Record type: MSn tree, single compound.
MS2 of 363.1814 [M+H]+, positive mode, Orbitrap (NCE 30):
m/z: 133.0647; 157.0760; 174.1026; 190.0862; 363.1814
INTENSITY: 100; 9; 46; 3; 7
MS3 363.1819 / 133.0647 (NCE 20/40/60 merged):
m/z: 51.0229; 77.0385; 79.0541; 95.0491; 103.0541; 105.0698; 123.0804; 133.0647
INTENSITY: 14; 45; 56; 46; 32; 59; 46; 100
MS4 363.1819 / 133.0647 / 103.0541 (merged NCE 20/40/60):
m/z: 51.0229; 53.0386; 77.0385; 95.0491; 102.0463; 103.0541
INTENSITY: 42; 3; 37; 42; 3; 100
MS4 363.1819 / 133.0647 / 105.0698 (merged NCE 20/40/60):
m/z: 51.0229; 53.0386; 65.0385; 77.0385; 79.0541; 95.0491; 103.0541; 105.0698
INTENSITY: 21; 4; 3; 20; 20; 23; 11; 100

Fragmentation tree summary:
C21H23N4O2+, minus C12H14N4O gives C9H9O+, minus CH2O gives C8H7+
C21H23N4O2+, minus C12H14N4O gives C9H9O+, minus CO gives C8H9+
formula: C21H22N4O2
smiles: Cc1cc(C)cc(C(=O)NCC(=O)NCc2ccccc2-n2ccnc2)c1
